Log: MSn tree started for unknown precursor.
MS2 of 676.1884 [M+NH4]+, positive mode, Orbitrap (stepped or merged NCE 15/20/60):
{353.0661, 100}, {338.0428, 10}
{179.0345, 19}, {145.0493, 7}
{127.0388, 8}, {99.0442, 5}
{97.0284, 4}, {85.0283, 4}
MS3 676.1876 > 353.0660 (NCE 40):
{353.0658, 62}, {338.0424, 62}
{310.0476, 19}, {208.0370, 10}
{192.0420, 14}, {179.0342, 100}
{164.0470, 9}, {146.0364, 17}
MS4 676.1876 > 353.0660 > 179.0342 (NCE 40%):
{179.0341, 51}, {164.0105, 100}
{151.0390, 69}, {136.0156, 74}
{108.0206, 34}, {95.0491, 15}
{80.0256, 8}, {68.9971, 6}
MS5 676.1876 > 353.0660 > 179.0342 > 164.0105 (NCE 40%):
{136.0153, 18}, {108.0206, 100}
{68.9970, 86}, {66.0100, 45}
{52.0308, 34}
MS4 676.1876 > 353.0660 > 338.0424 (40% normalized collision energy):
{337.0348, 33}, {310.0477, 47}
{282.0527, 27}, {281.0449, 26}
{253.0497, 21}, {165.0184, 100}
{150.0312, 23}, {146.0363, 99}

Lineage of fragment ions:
C31H34NO16+ -(C12H21NO9)-> C19H13O7+ -(C10H6O3)-> C9H7O4+ -(CH3)-> C8H4O4+
C31H34NO16+ -(C12H21NO9)-> C19H13O7+ -(CH3)-> C18H10O7+
Molecular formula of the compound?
C31H30O16
Class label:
Phenylpropanoids and polyketides > Coumarins and derivatives > Coumarin glycosides
Q: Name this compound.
HY-N8128
Propose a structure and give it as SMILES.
COc1cc2cc(Oc3ccc4ccc(=O)oc4c3)c(=O)oc2cc1OC1OC(COC(=O)CC(C)(O)CC(=O)O)C(O)C(O)C1O
It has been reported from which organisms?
Wikstroemia retusa, Wikstroemia canescens and 2 more
